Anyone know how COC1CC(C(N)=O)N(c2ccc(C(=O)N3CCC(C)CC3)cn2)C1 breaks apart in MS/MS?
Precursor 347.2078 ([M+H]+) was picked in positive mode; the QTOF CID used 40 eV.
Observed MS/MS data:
98.0968 52 C6H12N+
173.0716 227 C10H9N2O+
205.0980 34 C11H13N2O2+
270.1608 999 C16H20N3O+
302.1870 861 C17H24N3O2+
